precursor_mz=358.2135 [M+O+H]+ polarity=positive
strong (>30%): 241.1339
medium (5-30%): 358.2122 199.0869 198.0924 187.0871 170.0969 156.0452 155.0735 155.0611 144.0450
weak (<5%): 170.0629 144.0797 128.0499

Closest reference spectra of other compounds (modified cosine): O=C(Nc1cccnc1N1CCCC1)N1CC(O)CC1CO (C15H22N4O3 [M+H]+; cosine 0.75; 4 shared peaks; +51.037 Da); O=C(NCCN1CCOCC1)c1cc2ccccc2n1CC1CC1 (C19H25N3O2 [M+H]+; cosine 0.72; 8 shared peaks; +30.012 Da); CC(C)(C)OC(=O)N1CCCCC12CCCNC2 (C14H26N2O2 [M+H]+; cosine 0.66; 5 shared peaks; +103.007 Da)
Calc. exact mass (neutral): 341.2103
Formula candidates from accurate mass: C10H28FN9OS (-2.5 ppm), C20H27N3O2 (+2.9 ppm), C15H33FNO4P (-5.3 ppm); 28 CHNOPSFCl formulas within 10 ppm
Empirical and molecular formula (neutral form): C20H27N3O2
Give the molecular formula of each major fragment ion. 241.1339 C15H17N2O+; 199.0869 C12H11N2O+; 198.0924 C13H12NO+; 187.0871 C11H11N2O+; 170.0969 C12H12N+; 156.0452 C10H6NO+; 155.0611 C10H7N2+; 144.0450 C9H6NO+
Groups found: amide, tertiary amine, benzene ring, indole
Suggested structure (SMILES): O=C(NCCN1CCCOCC1)c1cc2ccccc2n1CC1CC1
Instrument: Bruker timsTOF Pro 2
CE: stepped 20/40/60 eV
Collision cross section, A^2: 189.7
